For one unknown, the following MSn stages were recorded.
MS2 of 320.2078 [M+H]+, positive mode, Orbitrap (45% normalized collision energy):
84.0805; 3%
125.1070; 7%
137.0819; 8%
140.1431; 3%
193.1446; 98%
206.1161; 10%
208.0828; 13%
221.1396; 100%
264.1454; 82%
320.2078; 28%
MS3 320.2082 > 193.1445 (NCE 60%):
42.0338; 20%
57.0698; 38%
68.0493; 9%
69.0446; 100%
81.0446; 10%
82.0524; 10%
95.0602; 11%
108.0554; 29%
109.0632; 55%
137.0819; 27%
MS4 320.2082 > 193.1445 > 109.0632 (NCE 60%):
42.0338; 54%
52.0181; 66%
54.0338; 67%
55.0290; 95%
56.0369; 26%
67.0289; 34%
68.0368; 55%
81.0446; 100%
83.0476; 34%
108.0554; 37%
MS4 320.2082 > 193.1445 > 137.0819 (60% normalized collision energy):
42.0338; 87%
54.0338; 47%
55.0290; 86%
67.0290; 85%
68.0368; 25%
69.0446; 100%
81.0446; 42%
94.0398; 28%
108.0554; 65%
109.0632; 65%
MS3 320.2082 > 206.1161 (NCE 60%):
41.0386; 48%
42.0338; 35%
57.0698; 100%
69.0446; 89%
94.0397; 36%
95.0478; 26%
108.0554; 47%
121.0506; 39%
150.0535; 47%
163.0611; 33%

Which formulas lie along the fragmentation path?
C16H26N5O2+ -(C6H9NO2)-> C10H17N4+ -(C4H8)-> C6H9N4+
C16H26N5O2+ -(C6H12NO)-> C10H14N4O+
1. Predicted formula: C16H25N5O2
2. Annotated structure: CC(C)CN1CCn2c1nc1c2c(=O)n(CC(C)C)c(=O)n1C
